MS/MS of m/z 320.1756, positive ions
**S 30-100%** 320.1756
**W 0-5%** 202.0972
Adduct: [M+H]+
Candidate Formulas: C20H21N3O (-0.4 ppm), C8H24F2N7O2P (-4.4 ppm), C13H18FN9 (+4.4 ppm), C9H24ClF2N7O (-4.9 ppm); 11 CHNOPSFCl formulas within 5 ppm
Formula: C20H21N3O
Fragments: 202.0972 C11H12N3O+
Rdbe: 12
Groups: amide; benzene ring; imidazole
Smiles: Cc1ccc(C(C)N(C)C(=O)c2ccc(-n3ccnc3)cc2)cc1
Instrument: Orbitrap ID-X
Collision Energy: 20% (normalized)
